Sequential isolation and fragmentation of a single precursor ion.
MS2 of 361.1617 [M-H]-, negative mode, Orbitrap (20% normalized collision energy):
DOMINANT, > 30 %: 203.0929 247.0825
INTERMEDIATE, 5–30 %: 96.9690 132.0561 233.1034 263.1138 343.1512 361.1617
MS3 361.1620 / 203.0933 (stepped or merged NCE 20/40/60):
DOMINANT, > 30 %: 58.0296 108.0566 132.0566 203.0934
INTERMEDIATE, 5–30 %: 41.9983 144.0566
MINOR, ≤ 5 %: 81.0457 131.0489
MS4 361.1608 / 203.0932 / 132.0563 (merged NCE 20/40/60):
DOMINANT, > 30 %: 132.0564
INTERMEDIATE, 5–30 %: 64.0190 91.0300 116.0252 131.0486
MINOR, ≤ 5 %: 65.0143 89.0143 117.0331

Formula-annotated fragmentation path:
C16H21N6O4-, minus C6H10N2O3 gives C10H11N4O-, minus C3H5NO gives C7H6N3-
Question: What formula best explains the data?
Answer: C16H22N6O4
Question: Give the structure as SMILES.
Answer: NC(=O)C1CCCN1C(=O)C(Cc1cnc[nH]1)NC(=O)C1CCC(=O)N1
Question: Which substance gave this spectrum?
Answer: protirelin
Question: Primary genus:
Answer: Homo
